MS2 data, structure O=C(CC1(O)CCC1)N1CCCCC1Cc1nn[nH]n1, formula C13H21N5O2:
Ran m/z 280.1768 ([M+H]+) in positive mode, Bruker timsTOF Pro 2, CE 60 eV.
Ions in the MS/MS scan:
84.0812 100
77.0396 8
95.0501 7
79.0544 6
82.0657 5
91.0538 5
65.0383 5
67.0551 5
162.1277 5
67.0181 5
124.0758 5
70.0645 3
108.0830 3
123.0920 3
106.0672 3
81.0707 2
Collision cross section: 161.9
